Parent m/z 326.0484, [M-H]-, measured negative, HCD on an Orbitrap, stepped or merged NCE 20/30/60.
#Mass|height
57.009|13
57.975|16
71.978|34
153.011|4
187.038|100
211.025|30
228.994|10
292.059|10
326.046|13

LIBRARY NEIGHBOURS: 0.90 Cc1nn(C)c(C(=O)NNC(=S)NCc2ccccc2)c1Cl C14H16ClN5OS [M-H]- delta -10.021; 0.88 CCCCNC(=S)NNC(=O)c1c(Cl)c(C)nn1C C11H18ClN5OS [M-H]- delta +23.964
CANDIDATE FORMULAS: C12H14ClN5O2S (0.0 ppm), C11H14N5O3PS (+0.5 ppm), C9H17N3O6S2 (-0.6 ppm), C12H13F4NO3S (+1.4 ppm), C7H17ClF3N5S2 (-2.8 ppm); 43 CHNOPSFCl formulas within 5 ppm
FORMULA: C12H14ClN5O2S
SMILES: Cc1c(Cl)c(C(=O)NNC(=S)NCc2ccco2)nn1C
